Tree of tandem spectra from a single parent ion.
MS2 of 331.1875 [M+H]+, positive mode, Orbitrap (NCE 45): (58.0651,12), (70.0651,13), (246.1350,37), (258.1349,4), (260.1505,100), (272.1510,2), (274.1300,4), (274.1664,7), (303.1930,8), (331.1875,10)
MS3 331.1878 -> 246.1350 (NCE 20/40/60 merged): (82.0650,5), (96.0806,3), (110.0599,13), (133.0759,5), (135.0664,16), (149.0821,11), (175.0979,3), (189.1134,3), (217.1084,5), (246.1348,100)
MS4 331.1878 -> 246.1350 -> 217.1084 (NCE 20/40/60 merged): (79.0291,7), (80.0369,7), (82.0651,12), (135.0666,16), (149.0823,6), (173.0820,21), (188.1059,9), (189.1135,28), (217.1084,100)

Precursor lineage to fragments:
C16H23N6O2+ -(C4H7NO)-> C12H16N5O+ -(CH3N)-> C11H13N4O+
formula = C16H22N6O2
smiles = CN1CCN(c2cc(N3CCC4(CNC(=O)C4)C3)ncn2)CC1=O
